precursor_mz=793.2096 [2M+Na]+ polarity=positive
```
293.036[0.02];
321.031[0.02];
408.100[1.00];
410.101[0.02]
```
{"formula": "C19H19N3O4S", "instrument": "Bruker timsTOF Pro 2", "collision_energy": "40 eV", "ccs": "263.9"}
